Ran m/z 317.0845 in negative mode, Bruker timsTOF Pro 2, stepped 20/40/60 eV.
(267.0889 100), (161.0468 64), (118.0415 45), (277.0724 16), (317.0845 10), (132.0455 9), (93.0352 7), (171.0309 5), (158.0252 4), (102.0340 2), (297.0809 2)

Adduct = [M-H]-
Formula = C15H12F2N4O2
Fragments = 277.0724 C15H9N4O2-; 267.0889 C14H11N4O2-; 161.0468 C7H5N4O-; 158.0252 C9H4NO2-; 132.0455 C8H6NO-; 118.0415 C6H4N3-; 93.0352 C6H5O-
Smiles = O=C(NCc1ccccc1OC(F)F)c1cnn2ncccc12
Name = N-{[2-(difluoromethoxy)phenyl]methyl}pyrazolo[1,5-b]pyridazine-3-carboxamide
